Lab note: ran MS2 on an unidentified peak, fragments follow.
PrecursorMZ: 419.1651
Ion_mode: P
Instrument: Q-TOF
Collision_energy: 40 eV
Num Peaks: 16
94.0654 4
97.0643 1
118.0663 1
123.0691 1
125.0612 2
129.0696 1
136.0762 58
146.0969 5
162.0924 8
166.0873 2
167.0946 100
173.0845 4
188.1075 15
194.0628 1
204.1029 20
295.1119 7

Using [M+H]+, the arithmetic 419.1651 - 1.0073 gives 418.1578 Da for M.
168 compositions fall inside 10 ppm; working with C21H26N2O5S (+3.8 ppm; RDBE 10).
Assign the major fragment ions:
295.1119 C14H19N2O3S+, loss of C7H8O2
188.1075 C12H14NO+, loss of C9H13NO4S
173.0845 C11H11NO+, loss of C10H16NO4S
167.0946 C9H13NO2+, loss of C12H14NO3S
162.0924 C10H12NO+, loss of C11H15NO4S
146.0969 C10H12N+, loss of C11H15NO5S
136.0762 C8H10NO+, loss of C13H17NO4S
94.0654 C6H8N+, loss of C15H19NO5S
These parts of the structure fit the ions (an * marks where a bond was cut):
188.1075 *c1ccc2c(c1)CCN(C(C)=O)CC2
173.0845 *C(=O)N1CCc2ccc(*)cc2CC1
167.0946 *N1CCOCC1c1ccc(C)o1
146.0969 *c1ccc2c(c1)CCN(*)CC2
Formula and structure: C21H26N2O5S; O=C(C)N1CCc2ccc(S(=O)(=O)N3CCOCC3c3ccc(C)o3)cc2CC1
